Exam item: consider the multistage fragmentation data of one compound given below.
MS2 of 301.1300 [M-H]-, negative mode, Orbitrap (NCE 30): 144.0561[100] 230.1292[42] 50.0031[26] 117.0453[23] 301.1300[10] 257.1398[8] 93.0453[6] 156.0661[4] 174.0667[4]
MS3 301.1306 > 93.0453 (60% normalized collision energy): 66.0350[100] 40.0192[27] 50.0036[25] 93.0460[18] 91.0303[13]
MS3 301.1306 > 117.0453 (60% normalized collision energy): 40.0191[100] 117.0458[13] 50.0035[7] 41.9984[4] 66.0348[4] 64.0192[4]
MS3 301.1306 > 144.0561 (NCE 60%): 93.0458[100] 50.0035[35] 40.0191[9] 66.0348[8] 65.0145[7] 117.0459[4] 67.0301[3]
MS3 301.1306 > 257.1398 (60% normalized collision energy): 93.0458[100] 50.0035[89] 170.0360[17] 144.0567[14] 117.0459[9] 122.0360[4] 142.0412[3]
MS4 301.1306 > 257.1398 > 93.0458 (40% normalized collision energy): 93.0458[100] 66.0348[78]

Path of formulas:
C15H17N4O3- -(C7H11NO3)-> C8H6N3-
C15H17N4O3- -(CO2)-> C14H17N4O-
1. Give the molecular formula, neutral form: C15H18N4O3
2. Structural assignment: CCC(C)C(NC(=O)c1cnn(-c2cccnc2)c1)C(=O)O
